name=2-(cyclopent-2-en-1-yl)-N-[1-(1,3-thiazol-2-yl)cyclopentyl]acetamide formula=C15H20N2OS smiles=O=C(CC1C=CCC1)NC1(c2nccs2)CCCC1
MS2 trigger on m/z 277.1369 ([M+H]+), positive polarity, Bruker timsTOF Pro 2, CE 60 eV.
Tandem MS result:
86.006 100
152.054 44
67.055 37
98.007 22
124.022 20
150.039 17
123.014 14
136.022 13
